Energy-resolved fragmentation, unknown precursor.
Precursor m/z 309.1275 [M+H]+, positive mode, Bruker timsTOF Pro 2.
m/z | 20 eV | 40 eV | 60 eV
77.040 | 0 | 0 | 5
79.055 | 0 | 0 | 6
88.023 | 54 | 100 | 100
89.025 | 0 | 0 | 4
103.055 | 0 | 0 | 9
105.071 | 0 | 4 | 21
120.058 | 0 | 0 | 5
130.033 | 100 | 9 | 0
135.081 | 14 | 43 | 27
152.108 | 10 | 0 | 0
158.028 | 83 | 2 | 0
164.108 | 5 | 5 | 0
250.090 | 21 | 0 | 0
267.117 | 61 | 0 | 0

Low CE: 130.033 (C5H8NOS+) most intense. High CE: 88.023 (C3H6NS+) most intense.
{"fragments": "267.117 C13H19N2O2S+; 250.090 C13H16NO2S+; 158.028 C6H8NO2S+; 152.108 C9H14NO+; 135.081 C9H11O+; 130.033 C5H8NOS+; 105.071 C8H9+; 88.023 C3H6NS+", "formula": "C15H20N2O3S", "smiles": "COc1ccc(CCNC(=O)C2CSCN2C(C)=O)cc1", "name": "3-acetyl-N-[2-(4-methoxyphenyl)ethyl]-1,3-thiazolidine-4-carboxamide"}
